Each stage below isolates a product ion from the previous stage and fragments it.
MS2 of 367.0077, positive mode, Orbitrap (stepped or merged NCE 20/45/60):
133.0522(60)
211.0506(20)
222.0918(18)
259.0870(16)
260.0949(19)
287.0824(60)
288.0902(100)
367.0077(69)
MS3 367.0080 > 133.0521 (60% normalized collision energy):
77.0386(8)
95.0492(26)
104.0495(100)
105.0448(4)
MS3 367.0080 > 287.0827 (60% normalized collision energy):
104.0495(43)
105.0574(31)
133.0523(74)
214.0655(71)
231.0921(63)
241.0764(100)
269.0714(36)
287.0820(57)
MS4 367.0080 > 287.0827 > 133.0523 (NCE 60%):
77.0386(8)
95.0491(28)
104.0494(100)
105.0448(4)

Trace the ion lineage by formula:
C18H12BrN2O2+ -(BrH)-> C18H11N2O2+
adduct	[M+H]+
formula	C18H11BrN2O2
name	TCS PIM-1 1
smiles	N#Cc1c(-c2ccccc2)cc(-c2cc(Br)ccc2O)[nH]c1=O
